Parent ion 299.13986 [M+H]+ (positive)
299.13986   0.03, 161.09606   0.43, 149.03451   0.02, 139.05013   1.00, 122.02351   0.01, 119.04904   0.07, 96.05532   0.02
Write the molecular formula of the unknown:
C17H18N2O3
Precursor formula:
C17H19N2O3+
Fragment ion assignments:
161.09606 C11H13O+; 139.05013 C6H7N2O2+; 119.04904 C8H7O+
What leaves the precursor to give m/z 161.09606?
C6H6N2O2
Report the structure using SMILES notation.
c12ccccc1OC(C)(C)CC2NC(=O)c1cc[nH]c(=O)c1
MS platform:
Orbitrap ID-X
Collision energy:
NCE 30
